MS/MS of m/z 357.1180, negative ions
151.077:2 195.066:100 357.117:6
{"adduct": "[M-H]-", "neutral_mass": "358.1264", "formula": "C16H22O9", "precursor_ion": "C16H21O9-", "fragments": "195.066 C10H11O4-", "class": "Organic oxygen compounds > Organooxygen compounds > Carbohydrates and carbohydrate conjugates", "smiles": "O=C(O)CCc1ccc(OC)cc1OC1OC(CO)C(O)C(O)C1O", "instrument": "Orbitrap ID-X", "collision_energy": "NCE 20%"}
